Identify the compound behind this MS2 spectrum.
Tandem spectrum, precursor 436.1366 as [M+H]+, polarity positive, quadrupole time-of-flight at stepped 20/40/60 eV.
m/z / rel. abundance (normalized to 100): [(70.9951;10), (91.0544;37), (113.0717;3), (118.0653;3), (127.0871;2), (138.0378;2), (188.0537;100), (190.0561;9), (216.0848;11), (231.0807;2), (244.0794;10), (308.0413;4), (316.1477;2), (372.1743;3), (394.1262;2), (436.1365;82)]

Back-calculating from [M+H]+, 436.1366 - 1.0073 yields a neutral mass of 435.1293 Da.
formula_candidates=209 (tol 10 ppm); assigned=C20H25N3O4S2; error=+1.6 ppm; rdbe=10
Working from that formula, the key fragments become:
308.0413 C14H14NO3S2+, loss of C6H12N2O
188.0537 C11H10NS+, loss of C9H16N2O4S
91.0544 C7H7+, loss of C13H19N3O4S2; benzyl/tropylium
70.9951 C3H3S+, loss of C17H23N3O4S
Fragments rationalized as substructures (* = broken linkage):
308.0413 *C(=O)C(C)S(=O)(=O)Cc1csc(Cc2ccccc2)n1
188.0537 *Cc1csc(Cc2ccccc2)n1
91.0544 *Cc1ccccc1
Solution: 1-(4-acetylpiperazin-1-yl)-2-[(2-benzyl-1,3-thiazol-4-yl)methanesulfonyl]propan-1-one (C20H25N3O4S2), SMILES CC(=O)N1CCN(C(=O)C(C)S(=O)(=O)Cc2csc(Cc3ccccc3)n2)CC1.
